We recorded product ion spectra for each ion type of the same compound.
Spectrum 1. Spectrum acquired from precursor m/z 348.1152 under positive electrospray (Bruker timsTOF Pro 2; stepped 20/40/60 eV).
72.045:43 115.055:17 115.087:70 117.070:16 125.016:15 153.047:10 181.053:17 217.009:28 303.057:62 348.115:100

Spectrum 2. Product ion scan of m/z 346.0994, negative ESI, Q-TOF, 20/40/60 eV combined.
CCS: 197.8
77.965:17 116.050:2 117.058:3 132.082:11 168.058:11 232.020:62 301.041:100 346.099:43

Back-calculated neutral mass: 347.1079 from 348.1152 as [M+H]+, 347.1067 from 346.0994 as [M-H]-.
1. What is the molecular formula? C14H22ClN3O3S
2. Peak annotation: from the [M+H]+ precursor, 303.057 C12H16ClN2O3S+, 217.009 C9H10ClO2S+, 115.087 C5H11N2O+, 115.055 C9H7+, 72.045 C3H6NO+
3. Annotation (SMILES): CC(C)c1ccc(Cl)c(S(=O)(=O)NCCNC(=O)N(C)C)c1
4. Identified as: 1-{2-[2-chloro-5-(propan-2-yl)benzenesulfonamido]ethyl}-3,3-dimethylurea
